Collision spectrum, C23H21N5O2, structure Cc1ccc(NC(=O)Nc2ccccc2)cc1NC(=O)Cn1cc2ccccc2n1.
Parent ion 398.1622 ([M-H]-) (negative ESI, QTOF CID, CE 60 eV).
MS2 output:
m/e,Int.,annotation
77.0406,15,C6H5-
92.0506,38,C6H6N-
102.0355,26,C7H4N-
117.0453,45,C7H5N2-
121.0767,20,C7H9N2-
131.0616,93,C8H7N2-
147.0559,100,C8H7N2O-
157.0400,13,C9H5N2O-
Collision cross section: 201.8
